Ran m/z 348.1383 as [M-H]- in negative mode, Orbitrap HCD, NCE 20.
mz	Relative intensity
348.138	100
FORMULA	C17H23N3O3S
PRECURSOR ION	C17H22N3O3S-
